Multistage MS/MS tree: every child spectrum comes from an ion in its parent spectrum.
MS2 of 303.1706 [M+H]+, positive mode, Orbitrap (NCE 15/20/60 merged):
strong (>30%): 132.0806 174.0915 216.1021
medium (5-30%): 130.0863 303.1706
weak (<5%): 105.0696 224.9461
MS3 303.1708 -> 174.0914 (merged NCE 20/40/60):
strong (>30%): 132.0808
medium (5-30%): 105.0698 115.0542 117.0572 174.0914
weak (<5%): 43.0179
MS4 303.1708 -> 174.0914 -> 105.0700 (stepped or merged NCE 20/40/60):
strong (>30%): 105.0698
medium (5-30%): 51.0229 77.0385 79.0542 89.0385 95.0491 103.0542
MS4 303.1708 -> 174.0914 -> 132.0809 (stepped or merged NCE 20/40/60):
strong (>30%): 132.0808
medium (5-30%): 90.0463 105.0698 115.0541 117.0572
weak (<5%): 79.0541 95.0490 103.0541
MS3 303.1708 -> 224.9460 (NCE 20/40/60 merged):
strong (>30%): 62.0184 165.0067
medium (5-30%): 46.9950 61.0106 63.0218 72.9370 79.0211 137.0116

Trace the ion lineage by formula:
C17H23N2O3+ -(C6H11NO2)-> C11H12NO+ -(C3H3NO)-> C8H9+
C17H23N2O3+ -(C6H11NO2)-> C11H12NO+ -(C2H2O)-> C9H10N+
- What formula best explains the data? C17H22N2O3
- Propose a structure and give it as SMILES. CC(=O)N1CCc2ccccc2C1CC(=O)N1CC(C)(O)C1
